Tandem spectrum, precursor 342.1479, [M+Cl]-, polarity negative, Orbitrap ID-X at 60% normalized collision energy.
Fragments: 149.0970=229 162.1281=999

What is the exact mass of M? 307.1784
What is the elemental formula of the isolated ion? C17H25ClNO4-
Can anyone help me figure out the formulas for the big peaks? 162.1281 C11H16N-, 149.0970 C10H13O-
Calculated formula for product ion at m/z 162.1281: C11H16N-
Lost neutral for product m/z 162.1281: C6H9ClO4
Formula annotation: C17H25NO4
IHD? 6
Which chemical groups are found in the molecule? carboxylic acid, amide, benzene ring
Compound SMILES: CC(Oc1cccc(C(C)(C)C)c1)C(=O)N(C)CCC(=O)O
